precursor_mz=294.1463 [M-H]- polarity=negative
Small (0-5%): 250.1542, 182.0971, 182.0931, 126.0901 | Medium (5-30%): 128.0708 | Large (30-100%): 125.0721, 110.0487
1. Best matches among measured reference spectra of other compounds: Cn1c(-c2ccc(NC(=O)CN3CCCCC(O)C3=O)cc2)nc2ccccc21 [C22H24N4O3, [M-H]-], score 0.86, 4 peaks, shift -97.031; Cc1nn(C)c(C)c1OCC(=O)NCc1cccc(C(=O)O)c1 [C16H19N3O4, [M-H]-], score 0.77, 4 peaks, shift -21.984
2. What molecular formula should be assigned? C14H21N3O4
3. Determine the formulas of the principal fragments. 128.0708 C6H10NO2-, 125.0721 C6H9N2O-, 110.0487 C5H6N2O-
4. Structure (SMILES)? Cc1nn(C)c(C)c1OCC(=O)N1CCCC1CC(=O)O
5. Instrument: Bruker timsTOF Pro 2
6. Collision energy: 40 eV
7. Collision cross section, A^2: 167.9
